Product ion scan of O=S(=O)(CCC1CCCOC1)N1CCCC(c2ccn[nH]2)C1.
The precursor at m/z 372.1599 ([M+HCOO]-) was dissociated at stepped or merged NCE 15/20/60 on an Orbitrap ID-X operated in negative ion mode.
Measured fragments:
m/z: 44.9977 63.9620 81.0454 150.1032 326.1541
I(rel): 77 6 5 65 100
annotation: - [O2S-] [C4H5N2-] [C8H12N3-] [C15H24N3O3S-]
